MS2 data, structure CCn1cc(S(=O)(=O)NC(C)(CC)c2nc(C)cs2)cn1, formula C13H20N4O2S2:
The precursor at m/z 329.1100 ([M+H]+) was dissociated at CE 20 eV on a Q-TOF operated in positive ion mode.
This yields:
high [> 30 %]	154.069
mid [5–30 %]	299.103,273.089,268.996
low [≤ 5 %]	172.058
CCS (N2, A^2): 249.6
